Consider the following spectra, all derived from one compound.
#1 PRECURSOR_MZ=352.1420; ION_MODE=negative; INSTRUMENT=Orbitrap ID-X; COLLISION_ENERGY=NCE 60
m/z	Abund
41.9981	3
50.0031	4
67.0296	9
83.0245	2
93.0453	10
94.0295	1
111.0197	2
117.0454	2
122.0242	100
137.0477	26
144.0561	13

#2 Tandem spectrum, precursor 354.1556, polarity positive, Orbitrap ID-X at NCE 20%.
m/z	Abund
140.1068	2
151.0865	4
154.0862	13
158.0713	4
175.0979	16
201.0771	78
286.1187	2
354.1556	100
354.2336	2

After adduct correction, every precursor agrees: 353.1493 from 352.1420 as [M-H]-; 353.1483 from 354.1556 as [M+H]+.
Top-ranked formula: C18H19N5O3. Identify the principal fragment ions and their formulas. from the [M+H]+ precursor, 201.0771 C10H9N4O+; 175.0979 C9H11N4+; 158.0713 C9H8N3+; 154.0862 C8H12NO2+; 151.0865 C8H11N2O+. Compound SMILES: COc1ccc(OC)c(NC(=O)NCc2cccnc2-n2ccnc2)c1.
